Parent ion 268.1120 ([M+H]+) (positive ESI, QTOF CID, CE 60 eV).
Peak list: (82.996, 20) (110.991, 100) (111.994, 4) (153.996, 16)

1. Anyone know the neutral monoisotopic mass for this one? 267.1041
2. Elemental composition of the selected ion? C12H18N3O2S+
3. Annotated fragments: 153.996 C6H4NO2S+, 110.991 C5H3OS+, 82.996 C4H3S+
4. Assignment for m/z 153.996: C6H4NO2S+
5. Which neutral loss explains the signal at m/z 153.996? C6H14N2
6. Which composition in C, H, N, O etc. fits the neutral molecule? C12H17N3O2S
7. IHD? 6
8. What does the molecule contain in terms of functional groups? amide; secondary amine; piperidine; thiophene
9. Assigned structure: CNC1CCCN(C(=O)c2ccc(C(N)=O)s2)C1
10. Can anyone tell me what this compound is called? 5-[3-(methylamino)piperidine-1-carbonyl]thiophene-2-carboxamide
